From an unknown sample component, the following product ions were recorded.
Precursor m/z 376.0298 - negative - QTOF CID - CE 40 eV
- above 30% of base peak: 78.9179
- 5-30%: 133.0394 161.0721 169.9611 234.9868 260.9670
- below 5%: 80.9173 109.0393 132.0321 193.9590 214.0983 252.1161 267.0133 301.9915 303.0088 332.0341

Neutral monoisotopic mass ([M-H]-): 376.0298 + 1.0073 = 377.0371 Da
Elemental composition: C16H16BrN3O3, -1.1 ppm, RDBE 10.
Interpretation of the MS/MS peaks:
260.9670 C11H6BrN2O-, loss of C5H9NO2
234.9868 C10H8BrN2-, loss of C6H7NO3
161.0721 C9H9N2O-, loss of C7H6BrNO2
78.9179 Br-, loss of C16H15N3O3; bromide
Possible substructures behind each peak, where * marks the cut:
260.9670 *C(=O)c1cnn(-c2ccc(Br)cc2)c1C
234.9868 *c1cnn(-c2ccc(Br)cc2)c1C
The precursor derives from 2-{1-[1-(4-bromophenyl)-5-methyl-1H-pyrazol-4-yl]-N-cyclopropylformamido}acetic acid (C16H16BrN3O3), SMILES C(C(=O)O)N(C(=O)c1cnn(-c2ccc(Br)cc2)c1C)C1CC1.
